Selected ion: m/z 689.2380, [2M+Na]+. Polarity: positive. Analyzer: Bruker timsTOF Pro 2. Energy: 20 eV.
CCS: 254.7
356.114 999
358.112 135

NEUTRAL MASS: 333.1244
FORMULA: C17H20ClN3O2
PRECURSOR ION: C34H40Cl2N6NaO4+
